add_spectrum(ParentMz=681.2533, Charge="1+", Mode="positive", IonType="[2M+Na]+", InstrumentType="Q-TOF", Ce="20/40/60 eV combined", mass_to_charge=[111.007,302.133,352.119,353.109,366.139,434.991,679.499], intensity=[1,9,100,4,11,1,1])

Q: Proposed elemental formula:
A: C16H19N5OS
Q: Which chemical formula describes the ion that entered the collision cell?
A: C32H38N10NaO2S2+
Q: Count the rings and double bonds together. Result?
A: 10
